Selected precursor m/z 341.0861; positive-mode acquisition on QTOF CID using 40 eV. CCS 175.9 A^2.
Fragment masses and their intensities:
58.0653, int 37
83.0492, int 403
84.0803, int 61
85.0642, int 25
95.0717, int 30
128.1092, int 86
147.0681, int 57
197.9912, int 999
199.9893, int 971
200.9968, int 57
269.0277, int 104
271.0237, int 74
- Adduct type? [M+H]+
- Formula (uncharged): C15H21BrN2O2
- Structure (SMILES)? Cc1cc(Br)ccc1NC(=O)CN(C)CC1CCOC1
